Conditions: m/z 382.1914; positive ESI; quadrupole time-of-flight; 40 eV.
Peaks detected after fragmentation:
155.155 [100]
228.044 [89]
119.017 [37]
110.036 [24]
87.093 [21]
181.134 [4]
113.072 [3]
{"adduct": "[M+H]+", "formula": "C17H27N5O3S", "groups": "tertiary amine; urea; piperazine; pyrazole", "smiles": "O=C(Nc1ccnn1C1CCS(=O)(=O)C1)N1CCN(C2CCCC2)CC1"}
